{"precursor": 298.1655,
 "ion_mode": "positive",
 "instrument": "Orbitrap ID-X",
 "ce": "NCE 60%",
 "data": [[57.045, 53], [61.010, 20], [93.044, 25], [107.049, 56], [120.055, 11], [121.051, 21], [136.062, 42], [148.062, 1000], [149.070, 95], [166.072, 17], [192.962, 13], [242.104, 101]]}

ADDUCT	[M+H]+
FORMULA	C16H19N5O
SMILES	CC(C)(C)n1nc(Cc2ccccc2O)c2c(N)ncnc21
NAME	2OH-BNPP1
